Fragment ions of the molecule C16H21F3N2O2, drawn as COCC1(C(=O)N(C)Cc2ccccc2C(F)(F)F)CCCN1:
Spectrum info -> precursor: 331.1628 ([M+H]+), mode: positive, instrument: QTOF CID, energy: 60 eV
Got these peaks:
minor [up to 5%]: 109.045
intermediate [5 to 30%]: 67.042 [C4H5N+],80.050,85.065 [C5H9O+],86.061 [C4H8NO+],159.042 [C8H6F3+]
dominant [over 30%]: 82.066 [C5H8N+],114.092 [C6H12NO+]
